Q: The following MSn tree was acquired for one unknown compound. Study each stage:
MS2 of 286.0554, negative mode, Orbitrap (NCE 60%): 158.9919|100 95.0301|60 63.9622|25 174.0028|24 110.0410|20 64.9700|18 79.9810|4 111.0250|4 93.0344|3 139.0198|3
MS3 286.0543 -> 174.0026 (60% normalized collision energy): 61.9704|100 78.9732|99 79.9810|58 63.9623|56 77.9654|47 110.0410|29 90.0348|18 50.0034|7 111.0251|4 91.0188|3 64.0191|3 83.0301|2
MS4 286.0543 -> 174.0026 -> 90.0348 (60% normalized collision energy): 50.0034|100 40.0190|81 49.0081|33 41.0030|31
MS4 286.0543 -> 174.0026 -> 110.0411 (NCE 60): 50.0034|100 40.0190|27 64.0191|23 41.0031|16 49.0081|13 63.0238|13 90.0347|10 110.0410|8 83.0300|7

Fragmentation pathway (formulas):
C12H13FNO4S- -(C6H8O2)-> C6H5FNO2S- -(FHO2S)-> C6H4N-
Q: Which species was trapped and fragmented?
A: [M-H]-
Q: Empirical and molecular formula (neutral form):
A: C12H14FNO4S
Q: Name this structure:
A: 1-[(4-fluorophenyl)sulfonyl]-4-piperidinecarboxylic acid
Q: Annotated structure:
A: O=C(O)C1CCN(S(=O)(=O)c2ccc(F)cc2)CC1
